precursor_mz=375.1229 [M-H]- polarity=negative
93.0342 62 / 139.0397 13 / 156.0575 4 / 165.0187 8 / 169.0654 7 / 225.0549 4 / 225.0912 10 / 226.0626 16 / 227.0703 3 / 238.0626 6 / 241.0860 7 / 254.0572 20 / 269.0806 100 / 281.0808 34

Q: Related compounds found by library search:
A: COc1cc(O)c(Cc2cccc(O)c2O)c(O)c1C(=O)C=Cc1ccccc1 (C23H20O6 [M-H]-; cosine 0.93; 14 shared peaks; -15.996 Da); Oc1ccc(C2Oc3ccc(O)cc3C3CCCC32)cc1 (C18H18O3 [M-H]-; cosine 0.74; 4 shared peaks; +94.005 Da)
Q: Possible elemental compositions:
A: C13H26FO9P (+0.9 ppm), C10H21N10O2PS (-1.5 ppm), C23H20O5 (-2.4 ppm), C10H19F3N6O6 (-4.4 ppm), C24H24S2 (-4.7 ppm); 65 CHNOPSFCl formulas within 5 ppm
Q: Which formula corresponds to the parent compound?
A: C23H20O5
Q: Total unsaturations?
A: 14
Q: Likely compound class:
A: Linear diarylheptanoids
Q: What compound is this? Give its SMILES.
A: COc1cc(O)c(Cc2ccccc2O)c(O)c1C(=O)C=Cc1ccccc1
Q: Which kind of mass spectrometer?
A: Orbitrap ID-X
Q: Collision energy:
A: 45% (normalized)
